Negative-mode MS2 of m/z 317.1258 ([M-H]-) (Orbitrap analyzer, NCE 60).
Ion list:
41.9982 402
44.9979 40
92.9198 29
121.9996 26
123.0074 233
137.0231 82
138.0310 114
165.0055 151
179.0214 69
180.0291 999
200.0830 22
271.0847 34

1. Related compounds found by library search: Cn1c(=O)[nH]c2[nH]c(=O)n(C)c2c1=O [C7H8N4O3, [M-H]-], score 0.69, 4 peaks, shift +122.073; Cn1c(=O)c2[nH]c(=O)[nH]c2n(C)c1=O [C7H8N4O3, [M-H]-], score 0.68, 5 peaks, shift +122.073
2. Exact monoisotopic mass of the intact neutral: 318.1328
3. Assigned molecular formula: C15H18N4O4
4. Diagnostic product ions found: 41.9982 = cyanate
5. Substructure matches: carbamate, benzene ring, pyrimidine
6. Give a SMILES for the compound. CCOC(=O)N(C)c1c(N)n(Cc2ccccc2)c(=O)[nH]c1=O
